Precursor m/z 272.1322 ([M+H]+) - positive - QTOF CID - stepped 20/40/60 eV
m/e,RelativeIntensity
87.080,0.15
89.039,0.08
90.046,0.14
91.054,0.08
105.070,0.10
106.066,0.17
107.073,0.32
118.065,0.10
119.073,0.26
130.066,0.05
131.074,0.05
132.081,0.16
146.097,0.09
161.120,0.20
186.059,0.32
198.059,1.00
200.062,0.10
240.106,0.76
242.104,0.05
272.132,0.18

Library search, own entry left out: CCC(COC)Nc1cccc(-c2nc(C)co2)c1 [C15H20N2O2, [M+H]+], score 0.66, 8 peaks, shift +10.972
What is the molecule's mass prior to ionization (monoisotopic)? 271.1242
Composition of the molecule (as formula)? C13H21NO3S
Determine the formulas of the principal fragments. 240.106 C12H18NO2S+; 198.059 C9H12NO2S+; 186.059 C8H12NO2S+; 161.120 C11H15N+; 107.073 C7H9N+
Can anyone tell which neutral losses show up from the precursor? CH4O (methanol) to 240.106
What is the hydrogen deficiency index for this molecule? 4
Write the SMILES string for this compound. CCC(COC)Nc1ccc(C)c(S(C)(=O)=O)c1
